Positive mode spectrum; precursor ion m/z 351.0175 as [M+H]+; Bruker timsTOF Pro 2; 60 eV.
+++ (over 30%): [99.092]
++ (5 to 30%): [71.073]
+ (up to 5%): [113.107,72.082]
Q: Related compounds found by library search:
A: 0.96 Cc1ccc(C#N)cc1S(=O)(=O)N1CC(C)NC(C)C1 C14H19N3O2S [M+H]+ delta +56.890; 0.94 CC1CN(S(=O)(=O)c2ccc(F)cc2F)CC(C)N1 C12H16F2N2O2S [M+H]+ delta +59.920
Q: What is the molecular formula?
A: C12H16BrFN2O2S
Q: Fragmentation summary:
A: 113.107 C6H13N2+, 99.092 C5H11N2+, 71.073 C4H9N+
Q: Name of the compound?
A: 1-(2-bromo-4-fluorobenzenesulfonyl)-3,5-dimethylpiperazine
Q: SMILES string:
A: CC1CN(S(=O)(=O)c2ccc(F)cc2Br)CC(C)N1
